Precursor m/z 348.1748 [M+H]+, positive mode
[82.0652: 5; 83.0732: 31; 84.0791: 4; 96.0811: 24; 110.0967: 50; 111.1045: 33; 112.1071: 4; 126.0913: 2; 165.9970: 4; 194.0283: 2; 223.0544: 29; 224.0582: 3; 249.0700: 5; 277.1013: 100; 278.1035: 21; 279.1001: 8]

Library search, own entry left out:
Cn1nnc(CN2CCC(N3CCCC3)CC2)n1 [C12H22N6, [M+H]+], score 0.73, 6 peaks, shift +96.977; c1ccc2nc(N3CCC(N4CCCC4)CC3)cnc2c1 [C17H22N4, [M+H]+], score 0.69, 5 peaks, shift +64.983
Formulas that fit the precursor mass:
C18H25N3O2S (+2.2 ppm), C10H21F4N7O2 (-5.1 ppm), C13H25F4N3OS (+6.0 ppm), C13H23F2N7S (-8.2 ppm); 51 CHNOPSFCl formulas within 10 ppm
What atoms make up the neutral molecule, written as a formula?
C18H25N3O2S
Top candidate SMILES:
N#Cc1ccc(S(=O)(=O)CCN2CCCC(N3CCCC3)C2)cc1
Instrument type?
Bruker timsTOF Pro 2
Collision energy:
40 eV
Collision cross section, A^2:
181.4
